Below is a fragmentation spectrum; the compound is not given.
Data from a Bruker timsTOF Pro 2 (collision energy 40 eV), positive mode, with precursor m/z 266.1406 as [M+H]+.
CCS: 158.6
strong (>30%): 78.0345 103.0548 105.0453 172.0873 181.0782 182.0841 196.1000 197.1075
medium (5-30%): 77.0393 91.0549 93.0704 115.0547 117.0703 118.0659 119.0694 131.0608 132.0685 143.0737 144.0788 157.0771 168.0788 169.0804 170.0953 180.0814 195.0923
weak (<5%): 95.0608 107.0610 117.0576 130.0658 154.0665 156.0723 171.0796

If [M+H]+ is correct, the neutral compound is 266.1406 - 1.0073 = 265.1333 Da.
10 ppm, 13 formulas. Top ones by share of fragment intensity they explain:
C12H16FN5O -2.1 ppm, 94%
C15H15N5 +2.2 ppm, 94%
C7H19N7O2S +4.6 ppm, 51%
C14H20ClN3 -4.7 ppm, 48%
C11H23NO4S -5.5 ppm, 48%
Fragment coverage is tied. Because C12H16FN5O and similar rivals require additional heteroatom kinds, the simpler C15H15N5 is chosen (+2.2 ppm; RDBE 11).
Explained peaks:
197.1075 C13H13N2+, loss of C2H3N3
196.1000 C13H12N2+, loss of C2H4N3
182.0841 C12H10N2+, loss of C3H6N3
181.0782 C12H9N2+, loss of C3H7N3
78.0345 C5H4N+, loss of C10H12N4
Output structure c1ccc(NCc2cccc(Cn3cncn3)c2)nc1, formula C15H15N5.
